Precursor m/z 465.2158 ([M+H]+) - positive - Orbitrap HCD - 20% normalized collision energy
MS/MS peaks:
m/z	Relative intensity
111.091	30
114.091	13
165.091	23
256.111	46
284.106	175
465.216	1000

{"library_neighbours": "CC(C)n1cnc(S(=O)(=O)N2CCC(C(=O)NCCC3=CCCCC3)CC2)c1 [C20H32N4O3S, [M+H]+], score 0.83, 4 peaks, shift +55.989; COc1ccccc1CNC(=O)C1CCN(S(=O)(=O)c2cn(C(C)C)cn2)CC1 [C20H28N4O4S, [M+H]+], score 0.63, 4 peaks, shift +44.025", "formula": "C22H32N4O5S", "fragments": "284.106 C12H18N3O3S+, 256.111 C11H18N3O2S+", "smiles": "COc1ccc(CCNC(=O)C2CCN(S(=O)(=O)c3cn(C(C)C)cn3)CC2)cc1OC", "name": "N-[2-(3,4-DIMETHOXYPHENYL)ETHYL]-1-{[1-(PROPAN-2-YL)-1H-IMIDAZOL-4-YL]SULFONYL}PIPERIDINE-4-CARBOXAMIDE"}
